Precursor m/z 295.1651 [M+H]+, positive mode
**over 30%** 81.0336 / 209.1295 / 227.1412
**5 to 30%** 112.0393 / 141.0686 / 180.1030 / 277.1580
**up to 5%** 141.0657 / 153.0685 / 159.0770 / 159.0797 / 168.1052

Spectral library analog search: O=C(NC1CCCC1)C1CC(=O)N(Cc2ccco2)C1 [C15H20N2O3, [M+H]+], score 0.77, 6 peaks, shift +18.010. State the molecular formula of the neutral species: C15H22N2O4. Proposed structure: c1coc(CN2CC(C(=O)NCC(C)(O)CC)CC2=O)c1. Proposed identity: 1-[(furan-2-yl)methyl]-N-(2-hydroxy-2-methylbutyl)-5-oxopyrrolidine-3-carboxamide. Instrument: Bruker timsTOF Pro 2. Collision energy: 20 eV. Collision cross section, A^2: 164.6.
